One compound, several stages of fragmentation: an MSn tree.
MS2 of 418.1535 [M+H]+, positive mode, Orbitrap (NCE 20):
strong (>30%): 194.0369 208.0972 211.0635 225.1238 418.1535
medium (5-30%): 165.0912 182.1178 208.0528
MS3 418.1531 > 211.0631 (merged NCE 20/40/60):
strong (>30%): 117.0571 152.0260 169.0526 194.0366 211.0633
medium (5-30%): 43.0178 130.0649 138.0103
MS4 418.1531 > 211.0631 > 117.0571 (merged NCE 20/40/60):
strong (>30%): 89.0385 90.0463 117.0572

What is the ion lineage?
C21H25ClN3O4+ -(C11H13NO3)-> C10H12ClN2O+ -(C2H5ClNO)-> C8H7N+
FORMULA: C21H24ClN3O4
SMILES: O=C1CC(NC(=O)NCCc2ccc(OC)c(OC)c2)CN1c1ccc(Cl)cc1
